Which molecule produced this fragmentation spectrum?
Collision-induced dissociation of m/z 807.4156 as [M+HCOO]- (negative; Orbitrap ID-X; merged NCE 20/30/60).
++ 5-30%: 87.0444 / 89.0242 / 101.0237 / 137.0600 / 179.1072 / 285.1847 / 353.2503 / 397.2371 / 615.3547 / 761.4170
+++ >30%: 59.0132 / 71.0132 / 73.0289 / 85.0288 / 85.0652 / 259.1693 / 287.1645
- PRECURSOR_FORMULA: C42H63O15-
- The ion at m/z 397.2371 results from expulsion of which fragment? C17H30O11
- Can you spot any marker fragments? 59.0132 = acetate or sugar cross-ring ion
- Formula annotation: C41H62O13
- Hydrogen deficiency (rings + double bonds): 11
- Biosynthetic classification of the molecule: Terpenoids > Triterpenoids
- Functional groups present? ketone; alcohol; glycoside; steroid-type tetracycle
- 2D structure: CC(C)C1=CC(=O)C(C)(C2C(O)CC3(C)C4CC=C5C(CCC(OC6OCC(O)C(O)C6OC6OC(C)C(O)C(O)C6O)C5(C)C)C4(C)C(=O)CC23C)O1
- Name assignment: Picfeltarraenin IA
- Which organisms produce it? Picria felterrae
